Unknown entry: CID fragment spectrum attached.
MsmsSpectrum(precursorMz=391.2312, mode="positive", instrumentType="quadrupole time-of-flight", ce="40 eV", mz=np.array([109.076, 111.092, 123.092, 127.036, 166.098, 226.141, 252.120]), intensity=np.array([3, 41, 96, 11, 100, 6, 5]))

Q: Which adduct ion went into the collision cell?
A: [M+H]+
Q: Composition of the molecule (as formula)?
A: C21H28F2N4O
Q: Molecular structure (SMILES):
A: c1c(F)ccc(CCC2CCN(C(=O)NCc3c(C)nn(C)c3C)CC2)c1F
